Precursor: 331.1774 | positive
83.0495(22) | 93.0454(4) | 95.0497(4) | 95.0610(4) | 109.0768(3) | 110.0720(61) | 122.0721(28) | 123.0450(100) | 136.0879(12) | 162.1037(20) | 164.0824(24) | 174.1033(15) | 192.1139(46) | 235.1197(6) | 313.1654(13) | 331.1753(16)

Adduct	[M+H]+
Neutral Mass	330.1692
Formula	C17H22N4O3
Smiles	CCc1ccoc1C(=O)NC1CCOCC1Nc1ccnc(C)n1
Instrument	Bruker timsTOF Pro 2
Collision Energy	40 eV
Ccs	185.5
